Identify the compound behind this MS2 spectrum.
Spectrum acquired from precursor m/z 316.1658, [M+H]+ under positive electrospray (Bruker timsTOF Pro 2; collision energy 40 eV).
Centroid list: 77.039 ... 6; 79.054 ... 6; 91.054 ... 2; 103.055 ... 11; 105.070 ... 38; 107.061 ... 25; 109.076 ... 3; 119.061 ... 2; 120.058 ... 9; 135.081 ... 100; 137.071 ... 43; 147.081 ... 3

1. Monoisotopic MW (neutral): 315.1583
2. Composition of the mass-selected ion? C17H22N3O3+
3. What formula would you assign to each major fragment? 137.071 C7H9N2O+; 135.081 C9H11O+; 120.058 C6H6N3+; 107.061 C6H7N2+; 105.070 C8H9+; 103.055 C8H7+; 79.054 C6H7+; 77.039 C6H5+
4. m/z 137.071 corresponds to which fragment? C7H9N2O+
5. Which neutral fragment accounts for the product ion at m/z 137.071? C10H13NO2
6. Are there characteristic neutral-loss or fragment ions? 91.054 = benzyl/tropylium; 77.039 = phenyl
7. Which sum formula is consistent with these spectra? C17H21N3O3
8. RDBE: 9
9. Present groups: amide, methoxy, benzene ring, pyrazole
10. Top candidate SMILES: COc1ccc(CCNC(=O)Cn2cc3c(n2)CCOC3)cc1
